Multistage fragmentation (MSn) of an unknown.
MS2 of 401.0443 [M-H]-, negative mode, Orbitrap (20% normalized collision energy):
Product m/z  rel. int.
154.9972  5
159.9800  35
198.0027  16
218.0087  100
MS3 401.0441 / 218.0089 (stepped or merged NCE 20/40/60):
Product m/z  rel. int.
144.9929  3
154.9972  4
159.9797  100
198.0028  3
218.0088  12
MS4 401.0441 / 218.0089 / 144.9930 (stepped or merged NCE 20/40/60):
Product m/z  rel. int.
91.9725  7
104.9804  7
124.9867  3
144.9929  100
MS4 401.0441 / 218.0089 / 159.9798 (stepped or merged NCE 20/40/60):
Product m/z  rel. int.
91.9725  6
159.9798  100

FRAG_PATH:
C16H15F2N2O4S2-, minus C8H9NO2S gives C8H6F2NO2S-, minus C2H3NO2 gives C6H3F2S-
C16H15F2N2O4S2-, minus C8H9NO2S gives C8H6F2NO2S-, minus C2H4NO gives C6H2F2OS-
Formula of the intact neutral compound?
C16H16F2N2O4S2
How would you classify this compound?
Benzene and substituted derivatives / Benzenesulfonamides
Tentative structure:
NC(=O)COc1c(F)cc(SCCNS(=O)(=O)c2ccccc2)cc1F
Identity:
PEPA
